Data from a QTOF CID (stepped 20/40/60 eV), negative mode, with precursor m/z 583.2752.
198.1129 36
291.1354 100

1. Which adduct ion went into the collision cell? [2M-H]-
2. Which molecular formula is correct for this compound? C15H20N2O4
3. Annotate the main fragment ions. 291.1354 C15H19N2O4-; 198.1129 C10H16NO3-
4. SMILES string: [nH]1cccc1C(=O)N1CCC(C2CCC(C(=O)O)O2)CC1
